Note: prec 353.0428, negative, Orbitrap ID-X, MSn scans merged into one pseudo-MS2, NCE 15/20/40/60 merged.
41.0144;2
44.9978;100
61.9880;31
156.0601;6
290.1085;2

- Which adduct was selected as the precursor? [M+HCOO]-
- Provide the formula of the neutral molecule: C11H11F3N2O3S
- What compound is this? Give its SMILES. N1(C(=O)c2cccnc2C(F)(F)F)CCS(=O)(=O)CC1
